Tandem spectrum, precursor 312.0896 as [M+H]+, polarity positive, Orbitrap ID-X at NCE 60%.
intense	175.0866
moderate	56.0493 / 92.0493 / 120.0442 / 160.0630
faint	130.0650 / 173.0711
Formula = C17H14ClN3O
Fragments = 175.0866 C10H11N2O+, 173.0711 C10H9N2O+
Smiles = CCc1nc2ccccc2c(=O)n1N=Cc1ccc(Cl)cc1
